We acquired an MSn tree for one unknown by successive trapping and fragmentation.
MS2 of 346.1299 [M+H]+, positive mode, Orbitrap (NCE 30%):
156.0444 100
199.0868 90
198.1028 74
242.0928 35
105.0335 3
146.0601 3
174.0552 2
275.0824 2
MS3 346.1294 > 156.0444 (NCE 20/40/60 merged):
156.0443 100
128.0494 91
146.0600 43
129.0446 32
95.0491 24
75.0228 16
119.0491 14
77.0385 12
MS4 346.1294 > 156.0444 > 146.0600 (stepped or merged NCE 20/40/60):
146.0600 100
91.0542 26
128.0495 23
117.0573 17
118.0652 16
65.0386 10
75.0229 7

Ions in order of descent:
C19H16N5O2+ -(C9H10N4O)-> C10H6NO+
Formula	C19H15N5O2
Smiles	C(=O)(NCCn1nnc2ccccc2c1=O)c1ccc2ncccc2c1
